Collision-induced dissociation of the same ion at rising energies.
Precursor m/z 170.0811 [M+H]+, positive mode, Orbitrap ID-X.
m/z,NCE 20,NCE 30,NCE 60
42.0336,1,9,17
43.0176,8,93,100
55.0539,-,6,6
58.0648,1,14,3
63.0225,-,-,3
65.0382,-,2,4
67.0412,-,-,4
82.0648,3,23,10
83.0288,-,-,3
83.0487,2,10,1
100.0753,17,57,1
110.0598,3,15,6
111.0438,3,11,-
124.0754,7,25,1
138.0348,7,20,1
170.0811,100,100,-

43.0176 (C2H3O+) becomes the base peak at high energy, while 170.0811 (C8H12NO3+) holds that role at low energy.
{"fragments": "124.0754 C7H10NO+, 110.0598 C6H8NO+, 82.0648 C5H8N+, 43.0176 C2H3O+", "formula": "C8H11NO3", "smiles": "Cc1noc(C)c1C(C)C(=O)O", "name": "2-(dimethyl-1,2-oxazol-4-yl)propanoic acid"}
